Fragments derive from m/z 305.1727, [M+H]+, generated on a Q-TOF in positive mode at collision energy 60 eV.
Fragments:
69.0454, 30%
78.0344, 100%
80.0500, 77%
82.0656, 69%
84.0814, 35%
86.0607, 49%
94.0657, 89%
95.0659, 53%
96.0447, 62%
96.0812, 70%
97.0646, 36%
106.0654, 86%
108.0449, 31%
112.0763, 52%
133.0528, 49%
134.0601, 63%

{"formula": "C14H20N6O2", "smiles": "n1nc(CN2CC(OC)CC2COc2cccnc2)n(C)n1", "name": "3-{[(2S,4R)-4-methoxy-1-[(1-methyl-1H-1,2,3,4-tetrazol-5-yl)methyl]pyrrolidin-2-yl]methoxy}pyridine"}
